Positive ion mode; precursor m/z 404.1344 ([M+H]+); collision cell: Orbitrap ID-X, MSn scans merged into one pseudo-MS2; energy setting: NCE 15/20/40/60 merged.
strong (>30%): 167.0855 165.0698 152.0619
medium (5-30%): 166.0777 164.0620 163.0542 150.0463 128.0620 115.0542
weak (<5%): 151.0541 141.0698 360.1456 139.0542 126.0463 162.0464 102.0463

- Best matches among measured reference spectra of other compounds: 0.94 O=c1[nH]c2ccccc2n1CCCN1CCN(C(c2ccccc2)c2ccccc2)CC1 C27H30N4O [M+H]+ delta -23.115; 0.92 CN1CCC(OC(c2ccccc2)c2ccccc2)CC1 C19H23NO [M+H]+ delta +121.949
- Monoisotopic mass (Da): 403.1281
- What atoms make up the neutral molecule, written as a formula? C21H17N5O4
- Which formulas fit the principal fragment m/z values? 167.0855 C13H11+; 166.0777 C13H10+; 165.0698 C13H9+; 164.0620 C13H8+; 163.0542 C13H7+
- Functional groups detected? carboxylic acid; carbamate; benzene ring; imidazole; pyrimidine
- Any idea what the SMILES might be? O=C(O)Cn1cnc2c(NC(=O)OC(c3ccccc3)c3ccccc3)ncnc21
